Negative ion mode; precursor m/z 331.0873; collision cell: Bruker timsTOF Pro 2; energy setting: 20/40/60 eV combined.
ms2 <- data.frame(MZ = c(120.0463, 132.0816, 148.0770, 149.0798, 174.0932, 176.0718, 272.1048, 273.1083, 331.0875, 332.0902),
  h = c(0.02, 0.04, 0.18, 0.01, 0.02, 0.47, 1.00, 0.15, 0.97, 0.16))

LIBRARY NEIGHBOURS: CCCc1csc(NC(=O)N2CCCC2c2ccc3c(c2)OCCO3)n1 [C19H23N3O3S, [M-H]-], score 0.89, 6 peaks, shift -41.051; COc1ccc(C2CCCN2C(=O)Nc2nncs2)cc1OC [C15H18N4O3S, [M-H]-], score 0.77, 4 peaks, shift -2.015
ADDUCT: [M-H]-
CANDIDATE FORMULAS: C15H16N4O3S (+0.8 ppm), C12H22F2O4S2 (+5.5 ppm), C15H13FN4O4 (+7.5 ppm); 78 CHNOPSFCl formulas within 10 ppm
FORMULA: C15H16N4O3S
SMILES: O=C(Nc1nncs1)N1CCCC1c1ccc2c(c1)OCCO2
